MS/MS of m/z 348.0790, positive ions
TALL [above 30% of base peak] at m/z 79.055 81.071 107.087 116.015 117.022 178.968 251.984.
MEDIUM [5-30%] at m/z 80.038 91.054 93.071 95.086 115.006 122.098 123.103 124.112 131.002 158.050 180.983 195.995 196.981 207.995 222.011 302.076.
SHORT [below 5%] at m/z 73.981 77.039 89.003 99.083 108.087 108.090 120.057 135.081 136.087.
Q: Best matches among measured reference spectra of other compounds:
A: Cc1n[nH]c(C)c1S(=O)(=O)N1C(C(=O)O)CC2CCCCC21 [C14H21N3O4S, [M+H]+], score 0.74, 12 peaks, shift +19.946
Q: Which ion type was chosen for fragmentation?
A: [M+H]+
Q: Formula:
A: C13H18ClN3O4S
Q: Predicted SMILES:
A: Cn1ncc(Cl)c1S(=O)(=O)N1C(C(=O)O)CC2CCCCC21
Q: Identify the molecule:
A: 1-[(4-chloro-1-methyl-1H-pyrazol-5-yl)sulfonyl]-octahydro-1H-indole-2-carboxylic acid
Q: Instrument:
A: Bruker timsTOF Pro 2
Q: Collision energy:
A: 40 eV
Q: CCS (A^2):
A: 171.0
